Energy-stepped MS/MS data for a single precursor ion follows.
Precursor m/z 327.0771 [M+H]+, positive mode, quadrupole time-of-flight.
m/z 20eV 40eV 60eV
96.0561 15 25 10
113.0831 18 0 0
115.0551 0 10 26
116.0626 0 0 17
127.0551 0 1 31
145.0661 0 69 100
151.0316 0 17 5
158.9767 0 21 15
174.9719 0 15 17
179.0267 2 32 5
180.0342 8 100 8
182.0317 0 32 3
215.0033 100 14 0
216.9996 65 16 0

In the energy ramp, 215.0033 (C10H9Cl2O+) starts as the base peak and 145.0661 (C10H9O+) ends as it.
formula	C14H16Cl2N4O
smiles	Cn1ncc(CNC2CCCOc3c2ccc(Cl)c3Cl)n1
